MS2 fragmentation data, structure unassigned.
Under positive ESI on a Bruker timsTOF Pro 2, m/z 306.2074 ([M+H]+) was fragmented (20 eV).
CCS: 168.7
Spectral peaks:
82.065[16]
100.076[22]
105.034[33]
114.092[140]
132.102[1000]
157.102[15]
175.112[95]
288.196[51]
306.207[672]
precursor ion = C18H28NO3+
fragments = 288.196 C18H26NO2+, 175.112 C12H15O+, 132.102 C6H14NO2+, 114.092 C6H12NO+
neutral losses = H2O (water) to 288.196
formula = C18H27NO3
rdbe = 6
smiles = COC1CC(CO)N(C(=O)CCC(C)(C)c2ccccc2)C1
